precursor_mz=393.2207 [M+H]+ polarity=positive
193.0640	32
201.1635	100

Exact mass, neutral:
392.2134
Formulas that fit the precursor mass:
C21H32N2O3S (+0.2 ppm), C19H26F2N6O (-0.5 ppm), C18H30F2N2O5 (+2.9 ppm), C16H32F4N2O2S (+3.5 ppm), C22H33O4P (+4.5 ppm); 31 CHNOPSFCl formulas within 5 ppm
Give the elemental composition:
C21H32N2O3S
Proposed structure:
CC(C)(C)c1ccc(C2(NC(=O)CN3CCS(=O)(=O)CC3)CCCC2)cc1
Instrument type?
Orbitrap ID-X
Which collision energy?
NCE 15%
